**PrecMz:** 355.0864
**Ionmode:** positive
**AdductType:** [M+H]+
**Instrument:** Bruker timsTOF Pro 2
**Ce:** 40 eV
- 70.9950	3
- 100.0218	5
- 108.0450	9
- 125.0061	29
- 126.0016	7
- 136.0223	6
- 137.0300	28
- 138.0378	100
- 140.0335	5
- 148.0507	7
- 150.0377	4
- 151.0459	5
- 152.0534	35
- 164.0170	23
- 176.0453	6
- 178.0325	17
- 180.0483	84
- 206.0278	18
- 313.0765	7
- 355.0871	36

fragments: 206.0278 C10H8NO2S+, 180.0483 C9H10NOS+, 178.0325 C9H8NOS+, 164.0170 C8H6NOS+, 152.0534 C8H10NS+, 148.0507 C7H6N3O+, 138.0378 C7H8NS+, 137.0300 C7H7NS+
formula: C17H14N4O3S
rdbe: 13
smiles: Cc1ccc(-c2nc(C)c(C(=O)Nc3ccc4[nH]c(=O)[nH]c4c3)s2)o1
